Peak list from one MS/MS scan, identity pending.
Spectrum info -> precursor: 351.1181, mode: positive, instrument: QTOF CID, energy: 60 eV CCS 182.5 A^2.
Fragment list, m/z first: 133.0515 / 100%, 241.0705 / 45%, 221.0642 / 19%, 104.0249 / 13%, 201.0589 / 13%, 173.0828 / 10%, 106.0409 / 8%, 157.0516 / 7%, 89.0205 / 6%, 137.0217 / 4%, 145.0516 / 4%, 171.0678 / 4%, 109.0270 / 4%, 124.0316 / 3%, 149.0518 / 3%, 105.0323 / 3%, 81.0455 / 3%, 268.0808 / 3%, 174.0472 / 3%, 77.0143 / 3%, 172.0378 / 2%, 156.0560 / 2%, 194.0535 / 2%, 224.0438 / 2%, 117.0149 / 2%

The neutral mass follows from [M+H]+ as 351.1181 - 1.0073 = 350.1108 Da.
Entry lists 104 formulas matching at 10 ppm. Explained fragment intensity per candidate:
C14H20F2N2O4S -1.0 ppm, 99%
C15H13F3N6O +1.5 ppm, 100%
C11H15N10O2P -2.5 ppm, 100%
C13H18F3N4O2P -3.2 ppm, 99%
Spectrum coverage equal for C15H13F3N6O and C11H15N10O2P. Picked C15H13F3N6O, +1.5 ppm, RDBE 11.
So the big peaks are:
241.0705 C10H8F3N4+, loss of C5H6N2O
109.0270 C4H4F3+, loss of C11H10N6O
89.0205 C4H3F2+, loss of C11H11FN6O
What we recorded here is 4-[3-(3-cyclopropyl-1,2,4-oxadiazol-5-yl)-3-(trifluoromethyl)pyrrolidin-1-yl]pyrimidine-2-carbonitrile, with formula C15H13F3N6O and SMILES N#Cc1nccc(N2CCC(c3nc(C4CC4)no3)(C(F)(F)F)C2)n1.
Chiral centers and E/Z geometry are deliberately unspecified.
